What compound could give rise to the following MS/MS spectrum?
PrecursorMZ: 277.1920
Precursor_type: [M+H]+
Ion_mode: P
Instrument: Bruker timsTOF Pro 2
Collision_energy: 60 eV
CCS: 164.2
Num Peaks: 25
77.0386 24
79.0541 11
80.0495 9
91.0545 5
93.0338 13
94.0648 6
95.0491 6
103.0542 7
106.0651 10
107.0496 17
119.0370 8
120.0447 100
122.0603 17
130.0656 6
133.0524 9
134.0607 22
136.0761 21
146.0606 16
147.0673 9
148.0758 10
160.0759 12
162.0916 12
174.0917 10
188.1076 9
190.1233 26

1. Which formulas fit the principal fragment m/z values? 190.1233 C12H16NO+; 120.0447 C7H6NO+; 77.0386 C6H5+
2. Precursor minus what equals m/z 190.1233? C4H9NO
3. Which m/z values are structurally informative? 77.0386 = phenyl
4. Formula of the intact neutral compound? C16H24N2O2
5. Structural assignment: CCNC(=O)COc1ccccc1N1CCCC(C)C1
